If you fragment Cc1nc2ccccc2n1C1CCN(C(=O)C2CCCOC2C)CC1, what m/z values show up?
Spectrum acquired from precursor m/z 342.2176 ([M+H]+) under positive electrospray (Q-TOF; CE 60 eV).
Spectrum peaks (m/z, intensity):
mass_to_charge <- c(133.0766, 84.0816, 92.0500, 99.0809, 81.0708, 82.0664, 79.0551, 67.0551)
intensity <- c(100.0, 41.0, 30.2, 23.6, 4.2, 3.3, 2.7, 2.7)
annotation <- c("C8H9N2+", "C5H10N+", "C6H6N+", "C6H11O+", "C6H9+", "C5H8N+", "C6H7+", "C5H7+")
